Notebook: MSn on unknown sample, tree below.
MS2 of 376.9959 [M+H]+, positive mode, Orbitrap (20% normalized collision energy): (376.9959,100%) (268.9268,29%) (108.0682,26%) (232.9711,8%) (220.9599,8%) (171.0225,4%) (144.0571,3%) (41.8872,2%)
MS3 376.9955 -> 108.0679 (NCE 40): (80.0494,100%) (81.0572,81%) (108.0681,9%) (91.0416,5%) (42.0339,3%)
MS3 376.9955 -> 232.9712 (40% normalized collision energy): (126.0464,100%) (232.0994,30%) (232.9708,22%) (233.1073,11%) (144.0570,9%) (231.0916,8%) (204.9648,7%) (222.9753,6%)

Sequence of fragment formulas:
C16H14BrN2O2S+ -(C10H6BrO2S)-> C6H8N2+
{"formula": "C16H13BrN2O2S", "smiles": "Cc1cccc(NS(=O)(=O)c2ccc(Br)c3ccccc23)n1"}
